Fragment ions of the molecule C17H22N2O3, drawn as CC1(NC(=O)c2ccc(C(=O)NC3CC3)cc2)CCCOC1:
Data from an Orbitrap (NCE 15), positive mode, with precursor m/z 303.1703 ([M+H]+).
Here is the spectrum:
dominant (over 30%): m/z 303.171 [C17H23N2O3+]	205.097 [C11H13N2O2+]
intermediate (5 to 30%): m/z 246.113 [C14H16NO3+]	188.071 [C11H10NO2+]	148.039 [C8H6NO2+]	99.080 [C6H11O+]
minor (up to 5%): m/z 57.033 [C3H5O+]
